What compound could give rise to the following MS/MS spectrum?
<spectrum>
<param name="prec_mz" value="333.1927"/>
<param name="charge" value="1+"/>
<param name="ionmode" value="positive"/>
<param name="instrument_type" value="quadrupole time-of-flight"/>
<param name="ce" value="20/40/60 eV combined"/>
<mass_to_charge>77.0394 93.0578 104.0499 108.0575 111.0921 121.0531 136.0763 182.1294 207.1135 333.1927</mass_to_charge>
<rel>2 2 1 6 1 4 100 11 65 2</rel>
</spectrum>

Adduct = [M+H]+
Formula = C17H24N4O3
Groups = amide, methoxy, tertiary amine, benzene ring
Smiles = COc1cccc(NC(=O)CN(C)Cc2nc(CC(C)C)no2)c1
